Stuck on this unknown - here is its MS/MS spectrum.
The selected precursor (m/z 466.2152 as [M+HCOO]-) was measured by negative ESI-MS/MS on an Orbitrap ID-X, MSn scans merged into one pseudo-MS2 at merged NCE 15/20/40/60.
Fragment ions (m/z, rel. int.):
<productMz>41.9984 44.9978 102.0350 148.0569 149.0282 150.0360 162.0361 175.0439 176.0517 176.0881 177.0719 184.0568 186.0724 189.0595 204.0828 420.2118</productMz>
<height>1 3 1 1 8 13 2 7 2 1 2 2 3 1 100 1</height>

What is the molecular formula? C22H29F2N3O3
Output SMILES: O=C1CC(NC(=O)C2(c3ccc(F)cc3F)CCCC2)CN1CCN1CCOCC1
